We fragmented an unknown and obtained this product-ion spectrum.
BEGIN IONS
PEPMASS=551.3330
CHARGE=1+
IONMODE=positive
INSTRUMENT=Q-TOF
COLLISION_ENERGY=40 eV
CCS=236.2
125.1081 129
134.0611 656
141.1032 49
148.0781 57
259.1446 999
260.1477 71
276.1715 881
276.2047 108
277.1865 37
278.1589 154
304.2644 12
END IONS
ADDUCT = [2M+H]+
FORMULA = C15H21N3O2
SMILES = NCc1ccc(C(=O)N2CCCC(CC(N)=O)C2)cc1
